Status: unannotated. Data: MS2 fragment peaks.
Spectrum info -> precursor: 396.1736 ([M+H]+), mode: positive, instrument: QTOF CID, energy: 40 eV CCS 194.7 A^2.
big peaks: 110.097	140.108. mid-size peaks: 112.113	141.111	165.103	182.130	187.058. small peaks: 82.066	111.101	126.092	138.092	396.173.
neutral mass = 395.1657
fragments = 140.108 C8H14NO+, 112.113 C7H14N+, 110.097 C7H12N+
formula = C19H23F2N3O4
rdbe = 9
groups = methoxy; tertiary amine; benzene ring; piperidine; morpholine
smiles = COc1ccc(Cc2nc(C3CN4CCCCC4CO3)no2)cc1OC(F)F
